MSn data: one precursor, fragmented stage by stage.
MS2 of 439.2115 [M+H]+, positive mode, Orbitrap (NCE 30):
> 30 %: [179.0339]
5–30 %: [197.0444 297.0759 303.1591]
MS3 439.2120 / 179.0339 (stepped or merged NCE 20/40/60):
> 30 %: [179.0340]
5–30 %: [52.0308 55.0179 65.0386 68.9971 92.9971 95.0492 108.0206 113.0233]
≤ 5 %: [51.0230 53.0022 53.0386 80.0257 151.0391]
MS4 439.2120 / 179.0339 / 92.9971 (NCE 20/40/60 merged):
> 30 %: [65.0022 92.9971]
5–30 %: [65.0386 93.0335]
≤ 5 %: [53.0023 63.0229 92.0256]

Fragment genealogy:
C26H31O6+, minus C17H24O2 gives C9H7O4+
Predicted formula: C26H30O6. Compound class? Flavonoids / Flavans. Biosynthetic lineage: Shikimates and Phenylpropanoids > Flavonoids. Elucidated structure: C=C(C)C(CC=C(C)C)Cc1c(O)cc(OC)c2c1OC(c1ccc(O)cc1O)CC2=O. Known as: Kurarinone. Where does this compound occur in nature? Sophora flavescens, Megaselia flavescens and others.
